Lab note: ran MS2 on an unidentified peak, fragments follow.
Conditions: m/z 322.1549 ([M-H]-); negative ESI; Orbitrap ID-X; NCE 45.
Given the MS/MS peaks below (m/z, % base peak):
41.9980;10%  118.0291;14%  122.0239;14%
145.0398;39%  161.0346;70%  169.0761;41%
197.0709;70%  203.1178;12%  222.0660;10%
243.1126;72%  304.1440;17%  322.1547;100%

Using [M-H]-, the arithmetic 322.1549 + 1.0073 gives 323.1622 Da for M.
Note: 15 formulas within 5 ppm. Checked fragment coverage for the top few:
C9H19F2N9O2 -2.5 ppm, 67%
C19H21N3O2 -3.7 ppm, 100%
C11H23ClFN7O -4.6 ppm, 71%
The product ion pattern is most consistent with C19H21N3O2 (mass error -3.7 ppm, RDBE 11).
Key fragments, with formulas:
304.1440 C19H18N3O-, loss of water (H2O)
243.1126 C14H15N2O2-, loss of C5H5N
197.0709 C12H9N2O-, loss of C7H11NO
169.0761 C11H9N2-, loss of C8H11NO2
161.0346 C8H5N2O2-, loss of C11H15N
145.0398 C8H5N2O-, loss of C11H15NO
118.0291 C7H4NO-, loss of C12H16N2O
Fragment-to-structure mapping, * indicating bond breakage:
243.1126 *C(=O)Nc1ccccc1C(=O)NC1CCCCC1
197.0709 *c1ccccc1NC(=O)c1ccncc1
161.0346 *NC(=O)c1ccccc1NC(*)=O
Final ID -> O=C(Nc1ccccc1C(=O)NC1CCCCC1)c1ccncc1 | C19H21N3O2
